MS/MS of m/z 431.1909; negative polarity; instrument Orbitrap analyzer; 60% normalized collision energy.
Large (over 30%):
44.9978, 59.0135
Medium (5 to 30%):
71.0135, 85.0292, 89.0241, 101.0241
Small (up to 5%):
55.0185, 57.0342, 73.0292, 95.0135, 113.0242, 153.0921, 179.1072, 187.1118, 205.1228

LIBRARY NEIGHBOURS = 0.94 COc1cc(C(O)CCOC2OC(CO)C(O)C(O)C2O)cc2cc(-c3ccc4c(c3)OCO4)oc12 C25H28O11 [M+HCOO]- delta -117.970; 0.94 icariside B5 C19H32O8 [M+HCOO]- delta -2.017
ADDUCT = [M+HCOO]-
NEUTRAL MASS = 386.1941
FORMULA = C19H30O8
PRECURSOR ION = C20H31O10-
FRAGMENTS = 153.0921 C9H13O2-, 113.0242 C5H5O3-, 101.0241 C4H5O3-, 89.0241 C3H5O3-, 85.0292 C4H5O2-, 71.0135 C3H3O2-, 59.0135 C2H3O2-, 44.9978 CHO2-
DIAGNOSTIC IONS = 113.0242 = hexuronic-acid or hexose ring fragment; 59.0135 = acetate or sugar cross-ring ion
RDBE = 5
CLASS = Fatty acyl glycosides
NP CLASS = Terpenoids / Apocarotenoids
SMILES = CC1=CC(=O)CC(C)(C)C1C=CC(CO)OC1OC(CO)C(O)C(O)C1O
REPORTED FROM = Opuntia ficus-indica
